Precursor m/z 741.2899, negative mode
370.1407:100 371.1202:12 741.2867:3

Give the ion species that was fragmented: [2M-H]-. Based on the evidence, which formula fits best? C19H21N3O5. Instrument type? Bruker timsTOF Pro 2. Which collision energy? 20 eV. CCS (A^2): 259.5.
